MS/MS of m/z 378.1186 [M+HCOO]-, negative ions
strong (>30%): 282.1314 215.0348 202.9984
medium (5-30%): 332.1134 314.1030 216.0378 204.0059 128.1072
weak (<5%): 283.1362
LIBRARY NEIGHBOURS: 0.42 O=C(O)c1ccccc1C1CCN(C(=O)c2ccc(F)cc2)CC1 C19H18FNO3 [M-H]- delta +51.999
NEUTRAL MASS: 333.1210
CANDIDATE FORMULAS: C15H21F2NO3S (-1.9 ppm), C8H18F3N7O2S (+2.8 ppm), C15H19ClF3N3 (-4.7 ppm), C11H17F2N7OS (+6.2 ppm); 62 CHNOPSFCl formulas within 10 ppm
FORMULA: C15H21F2NO3S
FRAGMENTS: 332.1134 C15H20F2NO3S-; 314.1030 C15H18F2NO2S-; 215.0348 C10H9F2OS-; 202.9984 C8H5F2O2S-; 128.1072 C7H14NO-
SMILES: CC(C(=O)NC(C)(C)C)S(=O)Cc1cccc(OC(F)F)c1
NAME: N-tert-butyl-2-{[3-(difluoromethoxy)phenyl]methanesulfinyl}propanamide
INSTRUMENT: Bruker timsTOF Pro 2
COLLISION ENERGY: 20 eV
CCS: 180.1
